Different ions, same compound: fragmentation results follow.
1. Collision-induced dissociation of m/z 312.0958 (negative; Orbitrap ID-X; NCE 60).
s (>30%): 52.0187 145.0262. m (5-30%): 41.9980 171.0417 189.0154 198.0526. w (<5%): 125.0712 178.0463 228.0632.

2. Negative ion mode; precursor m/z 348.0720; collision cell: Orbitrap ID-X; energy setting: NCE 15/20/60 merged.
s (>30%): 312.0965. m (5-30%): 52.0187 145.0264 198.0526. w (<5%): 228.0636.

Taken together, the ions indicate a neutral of 313.1031 from 312.0958 as [M-H]-; 313.1026 from 348.0720 as [M+Cl]-.
{"formula": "C14H14F3N3O2", "fragments": "from the [M+Cl]- precursor, 312.0965 C14H13F3N3O2-; 145.0264 C7H4F3-", "smiles": "Cn1c(NCc2cccc(C(F)(F)F)c2)cc(=O)n(C)c1=O"}
